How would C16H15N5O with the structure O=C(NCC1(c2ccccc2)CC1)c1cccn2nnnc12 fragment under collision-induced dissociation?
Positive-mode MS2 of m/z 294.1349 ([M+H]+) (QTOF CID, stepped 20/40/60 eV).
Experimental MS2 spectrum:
+++, >30% at m/z 121.0398, 93.0451, 91.0544.
++, 5-30% at m/z 131.0858, 77.0390, 105.0338, 136.0503, 103.0538, 249.1031, 234.0791, 91.0292, 129.0700, 146.0966, 105.0693, 266.1293, 205.0765, 116.0612, 222.1024, 115.0555, 237.0904.
CCS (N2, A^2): 167.3
